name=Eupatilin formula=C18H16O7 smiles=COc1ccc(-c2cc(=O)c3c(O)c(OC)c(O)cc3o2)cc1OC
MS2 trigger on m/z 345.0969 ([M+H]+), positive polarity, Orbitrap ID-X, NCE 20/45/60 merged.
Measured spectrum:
[345.0968,100] C18H17O7+
[169.0131,80]
[330.0733,72] C17H14O7+
[186.0159,32]
[168.0054,28]
[162.0675,15]
[165.0546,10] C9H9O3+
[140.0103,7]
[314.0421,7] C16H10O7+
[163.0753,6]
[269.0446,6] C15H9O5+
[287.0552,6] C15H11O6+
[329.0656,5] C17H13O7+
[112.0154,4]
[121.0283,4] C7H5O2+
[315.0502,4] C16H11O7+
